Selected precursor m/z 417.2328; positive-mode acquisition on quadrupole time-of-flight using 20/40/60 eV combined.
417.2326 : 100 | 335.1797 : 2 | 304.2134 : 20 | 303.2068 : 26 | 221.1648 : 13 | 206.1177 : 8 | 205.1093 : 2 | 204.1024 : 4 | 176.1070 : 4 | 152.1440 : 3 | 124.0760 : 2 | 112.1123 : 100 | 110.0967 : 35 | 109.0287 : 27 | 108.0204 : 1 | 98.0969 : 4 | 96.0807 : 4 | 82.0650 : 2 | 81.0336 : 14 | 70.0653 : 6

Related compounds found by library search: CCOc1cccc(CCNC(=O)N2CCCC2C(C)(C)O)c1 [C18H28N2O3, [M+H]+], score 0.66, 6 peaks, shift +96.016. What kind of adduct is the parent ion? [M+H]+. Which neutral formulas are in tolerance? C22H32N4O2S (+2.2 ppm), C16H34F2N4O4S (-3.3 ppm), C17H32F4N4OS (+5.4 ppm); 91 CHNOPSFCl formulas within 10 ppm. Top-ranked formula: C22H32N4O2S. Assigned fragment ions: 303.2068 C18H27N2O2+, 221.1648 C13H21N2O+, 206.1177 C12H16NO2+, 112.1123 C7H14N+, 110.0967 C7H12N+, 109.0287 C6H5O2+, 81.0336 C5H5O+, 70.0653 C4H8N+. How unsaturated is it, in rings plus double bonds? 9. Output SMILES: CC1CCN(CC2CCCN(C(=O)c3ccc(CSc4nccn4C)o3)C2)CC1.
